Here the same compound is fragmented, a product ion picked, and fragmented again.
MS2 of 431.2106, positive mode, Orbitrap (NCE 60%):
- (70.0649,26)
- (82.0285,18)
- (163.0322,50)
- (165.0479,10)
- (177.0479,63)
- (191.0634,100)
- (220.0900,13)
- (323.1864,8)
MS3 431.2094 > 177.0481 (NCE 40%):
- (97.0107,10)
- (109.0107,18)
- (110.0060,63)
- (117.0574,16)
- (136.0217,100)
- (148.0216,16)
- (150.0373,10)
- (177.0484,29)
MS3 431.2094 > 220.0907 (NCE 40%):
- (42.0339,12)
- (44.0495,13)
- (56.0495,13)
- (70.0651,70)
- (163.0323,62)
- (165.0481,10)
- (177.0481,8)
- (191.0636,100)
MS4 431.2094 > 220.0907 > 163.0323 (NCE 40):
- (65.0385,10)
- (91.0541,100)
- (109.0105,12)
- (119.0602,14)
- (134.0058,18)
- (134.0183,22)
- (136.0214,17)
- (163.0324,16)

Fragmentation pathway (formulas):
C22H31N4O3S+ -(C13H22N2O3)-> C9H9N2S+
C22H31N4O3S+ -(C11H17NO3)-> C11H14N3S+ -(C3H7N)-> C8H7N2S+
{"adduct": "[M+H]+", "formula": "C22H30N4O3S", "smiles": "CCOC(=O)C1CCC(CNC(=O)N2CCCn3nc(-c4cccs4)cc3C2)CC1"}
